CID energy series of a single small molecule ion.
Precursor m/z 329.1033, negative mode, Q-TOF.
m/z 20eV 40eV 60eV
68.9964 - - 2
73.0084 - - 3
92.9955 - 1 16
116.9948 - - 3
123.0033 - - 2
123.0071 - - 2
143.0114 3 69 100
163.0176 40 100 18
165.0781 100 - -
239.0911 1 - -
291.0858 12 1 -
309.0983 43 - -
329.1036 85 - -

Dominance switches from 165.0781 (C7H9N4O-) to 143.0114 (C7H2F3-) across the collision energy range.
{"adduct": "[M-H]-", "fragments": "309.0983 C14H12F3N4O-; 291.0858 C14H10F3N4-; 165.0781 C7H9N4O-; 163.0176 C7H3F4-; 143.0114 C7H2F3-", "formula": "C14H14F4N4O", "smiles": "c1(C(=O)NCCCc2n[nH]c(C)n2)cccc(C(F)(F)F)c1F"}
